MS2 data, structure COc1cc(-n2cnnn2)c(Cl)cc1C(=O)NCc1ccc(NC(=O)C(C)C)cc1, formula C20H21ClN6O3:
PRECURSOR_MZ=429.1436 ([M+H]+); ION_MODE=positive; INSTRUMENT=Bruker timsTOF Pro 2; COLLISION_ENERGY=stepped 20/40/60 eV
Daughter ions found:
106.0655:999 164.1077:38 176.1076:234 209.0118:163 226.0389:24
Ion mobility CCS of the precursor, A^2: 219.1
